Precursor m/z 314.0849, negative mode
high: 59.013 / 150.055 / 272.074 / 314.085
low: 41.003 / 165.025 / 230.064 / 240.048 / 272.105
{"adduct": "[M-H]-", "formula": "C17H17NO3S", "fragments": "272.074 C15H14NO2S-; 230.064 C13H12NOS-; 59.013 C2H3O2-; 41.003 C2HO-", "smiles": "CC(=O)Nc1ccc(Sc2ccccc2COC(C)=O)cc1", "instrument": "Orbitrap ID-X", "collision_energy": "NCE 30"}
